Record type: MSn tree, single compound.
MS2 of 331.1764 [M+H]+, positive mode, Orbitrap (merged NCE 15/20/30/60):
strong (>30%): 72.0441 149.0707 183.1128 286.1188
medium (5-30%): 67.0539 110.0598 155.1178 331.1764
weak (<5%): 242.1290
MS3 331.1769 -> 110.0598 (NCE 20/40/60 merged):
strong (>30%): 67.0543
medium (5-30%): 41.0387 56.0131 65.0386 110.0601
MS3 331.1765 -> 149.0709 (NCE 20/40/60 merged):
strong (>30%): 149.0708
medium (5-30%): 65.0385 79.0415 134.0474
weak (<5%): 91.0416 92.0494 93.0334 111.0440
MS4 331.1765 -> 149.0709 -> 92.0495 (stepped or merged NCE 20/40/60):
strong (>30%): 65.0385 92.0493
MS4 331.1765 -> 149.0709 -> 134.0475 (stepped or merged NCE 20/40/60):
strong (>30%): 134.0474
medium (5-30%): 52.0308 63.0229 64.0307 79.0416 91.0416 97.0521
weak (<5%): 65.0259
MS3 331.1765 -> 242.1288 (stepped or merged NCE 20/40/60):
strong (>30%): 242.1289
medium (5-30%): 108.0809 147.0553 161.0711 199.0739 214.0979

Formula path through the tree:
C17H23N4O3+ -(C11H15N3O2)-> C6H8NO+
C17H23N4O3+ -(C9H14N2O2)-> C8H9N2O+ -(C2H3NO)-> C6H6N+
C17H23N4O3+ -(C9H14N2O2)-> C8H9N2O+ -(CH3)-> C7H6N2O+
C17H23N4O3+ -(C3H7NO2)-> C14H16N3O+
1. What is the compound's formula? C17H22N4O3
2. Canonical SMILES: CN(C)C(=O)N1CCC(C(=O)N(C)c2nc3ccccc3o2)CC1
